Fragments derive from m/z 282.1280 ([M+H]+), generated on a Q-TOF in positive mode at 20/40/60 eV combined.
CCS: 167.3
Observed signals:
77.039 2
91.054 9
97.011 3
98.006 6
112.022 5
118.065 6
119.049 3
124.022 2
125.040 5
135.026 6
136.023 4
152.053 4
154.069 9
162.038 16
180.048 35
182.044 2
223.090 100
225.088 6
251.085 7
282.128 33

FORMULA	C13H19N3O2S
SMILES	n1csc(C(=O)NC(C)C(=O)NC)c1C1CCCC1
